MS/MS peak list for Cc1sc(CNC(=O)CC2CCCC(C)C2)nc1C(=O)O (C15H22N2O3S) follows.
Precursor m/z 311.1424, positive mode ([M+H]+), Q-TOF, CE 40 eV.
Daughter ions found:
mz,intensity
67.055,3
69.070,52
82.996,3
93.070,7
95.086,22
97.102,5
110.007,11
111.118,27
126.002,42
138.002,96
140.017,14
155.028,100
156.012,85
157.042,3
158.008,7
173.038,11
